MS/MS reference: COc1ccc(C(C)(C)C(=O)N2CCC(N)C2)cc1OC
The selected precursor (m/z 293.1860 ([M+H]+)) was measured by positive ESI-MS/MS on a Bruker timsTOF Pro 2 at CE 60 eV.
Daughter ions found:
77.040 258 C6H5+
91.055 463 C7H7+
103.055 206 C8H7+
105.071 175
107.050 555 C7H7O+
117.071 206 C9H9+
121.066 561 C8H9O+
124.053 669 C7H8O2+
131.050 174
133.066 321 C9H9O+
135.045 176 C8H7O2+
136.053 178 C8H8O2+
138.068 189 C8H10O2+
139.076 269 C8H11O2+
147.081 354 C10H11O+
148.089 302 C10H12O+
149.061 498
151.076 999
164.084 326 C10H12O2+
179.107 174 C11H15O2+
CCS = 170.8
